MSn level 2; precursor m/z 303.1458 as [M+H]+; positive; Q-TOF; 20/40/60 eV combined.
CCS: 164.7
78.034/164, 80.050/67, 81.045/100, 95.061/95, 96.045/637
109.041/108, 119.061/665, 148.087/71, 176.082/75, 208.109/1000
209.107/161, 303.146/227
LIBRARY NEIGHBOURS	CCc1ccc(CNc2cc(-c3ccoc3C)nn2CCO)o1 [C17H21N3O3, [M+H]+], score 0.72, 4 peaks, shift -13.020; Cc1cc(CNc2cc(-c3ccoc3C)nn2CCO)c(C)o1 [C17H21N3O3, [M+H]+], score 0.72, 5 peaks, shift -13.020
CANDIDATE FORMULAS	C9H24Cl2N6O (-1.1 ppm), C15H18N4O3 (+2.1 ppm), C13H23N2O4P (-3.4 ppm), C7H23ClN8OS (-6.2 ppm), C10H24F2N4S2 (-8.3 ppm); 33 CHNOPSFCl formulas within 10 ppm
FORMULA	C15H18N4O3
FRAGMENTS	208.109 C10H14N3O2+; 176.082 C9H10N3O+; 148.087 C8H10N3+; 119.061 C7H7N2+; 96.045 C5H6NO+; 95.061 C5H7N2+; 81.045 C4H5N2+; 78.034 C5H4N+
GROUPS	amide; methoxy; pyridine; pyrrolidine; imidazole
SMILES	COC1CC(c2ncc[nH]2)N(C(=O)COc2cccnc2)C1
